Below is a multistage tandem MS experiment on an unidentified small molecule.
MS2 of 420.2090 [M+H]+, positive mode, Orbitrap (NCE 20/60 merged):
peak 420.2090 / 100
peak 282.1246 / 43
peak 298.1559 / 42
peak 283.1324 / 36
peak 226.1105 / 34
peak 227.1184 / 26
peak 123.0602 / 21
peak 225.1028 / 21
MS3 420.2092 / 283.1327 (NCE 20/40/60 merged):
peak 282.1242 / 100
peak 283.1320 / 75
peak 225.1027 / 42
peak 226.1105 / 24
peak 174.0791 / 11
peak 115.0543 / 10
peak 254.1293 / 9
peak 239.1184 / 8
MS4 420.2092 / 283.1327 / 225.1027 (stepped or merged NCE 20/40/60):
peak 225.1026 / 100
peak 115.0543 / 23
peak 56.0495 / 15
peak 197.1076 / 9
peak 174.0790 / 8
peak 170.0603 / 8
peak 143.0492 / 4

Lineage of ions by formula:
C25H27FN3O2+, minus C9H10F gives C16H17N3O2+, minus C2H4NO gives C14H13N2O+
Formula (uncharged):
C25H26FN3O2
Suggested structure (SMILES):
COc1cc(C=C2CCCN(C(C)c3ccc(F)cc3)C2=O)ccc1-n1cnc(C)c1
